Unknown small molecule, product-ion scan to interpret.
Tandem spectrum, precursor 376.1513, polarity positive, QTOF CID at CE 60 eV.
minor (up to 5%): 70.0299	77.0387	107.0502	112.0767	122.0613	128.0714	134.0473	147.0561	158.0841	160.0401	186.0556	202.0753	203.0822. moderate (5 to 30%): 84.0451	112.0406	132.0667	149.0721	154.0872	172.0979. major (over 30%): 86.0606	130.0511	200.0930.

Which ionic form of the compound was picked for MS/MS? [M+H]+
Loss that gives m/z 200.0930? C9H8N2O2
Proposed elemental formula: C18H21N3O6
Identify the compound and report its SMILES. COc1ccc(-c2noc(CCCC(=O)N3CCOC(C(=O)O)C3)n2)cc1
